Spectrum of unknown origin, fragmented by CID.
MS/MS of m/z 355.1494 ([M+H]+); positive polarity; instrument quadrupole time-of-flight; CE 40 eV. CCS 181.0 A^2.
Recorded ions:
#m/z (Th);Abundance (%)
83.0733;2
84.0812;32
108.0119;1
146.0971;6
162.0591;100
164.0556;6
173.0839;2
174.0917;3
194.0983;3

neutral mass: 354.1413
precursor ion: C17H24FN2O3S+
formula: C17H23FN2O3S
rdbe: 7
smiles: CS(=O)(=O)N1CCCCC1C(=O)N1CCC(F)(c2ccccc2)C1
name: 2-(3-fluoro-3-phenylpyrrolidine-1-carbonyl)-1-methanesulfonylpiperidine
